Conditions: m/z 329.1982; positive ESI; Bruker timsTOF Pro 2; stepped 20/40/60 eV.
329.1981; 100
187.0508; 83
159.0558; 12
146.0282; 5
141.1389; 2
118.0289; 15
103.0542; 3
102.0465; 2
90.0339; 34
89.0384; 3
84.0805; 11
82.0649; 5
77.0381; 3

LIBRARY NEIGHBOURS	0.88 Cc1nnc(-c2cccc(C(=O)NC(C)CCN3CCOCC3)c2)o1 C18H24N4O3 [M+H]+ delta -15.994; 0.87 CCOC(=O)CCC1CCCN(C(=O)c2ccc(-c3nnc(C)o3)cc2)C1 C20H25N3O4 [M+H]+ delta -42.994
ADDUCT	[M+H]+
NEUTRAL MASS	328.1899
FORMULA	C18H24N4O2
FRAGMENTS	187.0508 C10H7N2O2+; 159.0558 C9H7N2O+; 89.0384 C7H5+; 84.0805 C5H10N+; 82.0649 C5H8N+
DIAGNOSTIC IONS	77.0381 = phenyl
SMILES	CCCN(C(=O)c1ccc(-c2nnc(C)o2)cc1)C1CCN(C)C1
